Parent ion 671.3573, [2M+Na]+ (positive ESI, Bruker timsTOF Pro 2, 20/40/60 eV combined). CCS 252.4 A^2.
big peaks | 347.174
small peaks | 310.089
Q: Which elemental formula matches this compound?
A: C20H24N2O2
Q: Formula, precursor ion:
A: C40H48N4NaO4+
